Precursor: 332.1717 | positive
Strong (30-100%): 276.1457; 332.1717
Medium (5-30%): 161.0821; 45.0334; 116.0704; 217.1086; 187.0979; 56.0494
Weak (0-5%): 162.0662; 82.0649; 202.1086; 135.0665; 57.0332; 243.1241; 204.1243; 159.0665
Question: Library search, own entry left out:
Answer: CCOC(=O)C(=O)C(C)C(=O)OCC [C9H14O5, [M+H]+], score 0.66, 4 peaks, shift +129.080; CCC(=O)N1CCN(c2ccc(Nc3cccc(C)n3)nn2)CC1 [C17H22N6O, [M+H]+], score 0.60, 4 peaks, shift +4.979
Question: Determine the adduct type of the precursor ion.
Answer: [M+H]+
Question: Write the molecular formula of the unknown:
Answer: C16H21N5O3
Question: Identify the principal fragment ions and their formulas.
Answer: 276.1457 C13H18N5O2+, 161.0821 C8H9N4+, 45.0334 C2H5O+
Question: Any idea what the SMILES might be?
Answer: CCc1nc(-c2ccc(N3CCN(C(=O)COC)CC3)nc2)no1
Question: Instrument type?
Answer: Orbitrap ID-X
Question: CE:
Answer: merged NCE 15/20/30/60
